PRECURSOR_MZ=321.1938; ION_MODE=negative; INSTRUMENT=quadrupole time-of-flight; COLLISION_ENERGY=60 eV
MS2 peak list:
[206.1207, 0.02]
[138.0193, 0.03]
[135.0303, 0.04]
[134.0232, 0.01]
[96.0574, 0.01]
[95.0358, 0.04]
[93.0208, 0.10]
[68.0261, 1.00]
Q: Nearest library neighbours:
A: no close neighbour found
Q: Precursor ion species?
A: [M-H]-
Q: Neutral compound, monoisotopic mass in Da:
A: 322.2005
Q: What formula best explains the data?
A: C16H26N4O3
Q: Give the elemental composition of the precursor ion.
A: C16H25N4O3-
Q: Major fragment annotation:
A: 95.0358 C3H3N4-, 93.0208 C3HN4-, 68.0261 C2H2N3-
Q: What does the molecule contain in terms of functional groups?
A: ester; amide
Q: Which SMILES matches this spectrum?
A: CCOC(=O)C(NC(=O)C(C)n1cncn1)C1CCCCCC1
Q: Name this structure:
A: ethyl 2-cycloheptyl-2-[2-(1H-1,2,4-triazol-1-yl)propanamido]acetate
